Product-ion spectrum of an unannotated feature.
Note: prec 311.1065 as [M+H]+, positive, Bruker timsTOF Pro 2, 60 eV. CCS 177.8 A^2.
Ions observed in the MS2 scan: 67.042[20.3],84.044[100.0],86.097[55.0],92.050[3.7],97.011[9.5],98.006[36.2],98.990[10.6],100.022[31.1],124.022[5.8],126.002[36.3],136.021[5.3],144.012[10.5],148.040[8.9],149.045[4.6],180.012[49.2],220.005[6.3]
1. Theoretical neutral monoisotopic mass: 310.0987
2. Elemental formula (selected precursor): C14H19N2O4S+
3. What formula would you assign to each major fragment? 180.012 C8H6NO2S+; 86.097 C5H12N+; 84.044 C4H6NO+
4. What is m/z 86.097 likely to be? C5H12N+
5. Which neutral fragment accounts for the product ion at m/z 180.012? C6H13NO2
6. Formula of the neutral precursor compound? C14H18N2O4S
7. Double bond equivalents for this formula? 7
8. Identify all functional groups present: carboxylic acid, amide, lactam, thiophene
9. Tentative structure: c1(NC(=O)C2CC(=O)N(CC(C)C)C2)cc(C(=O)O)cs1
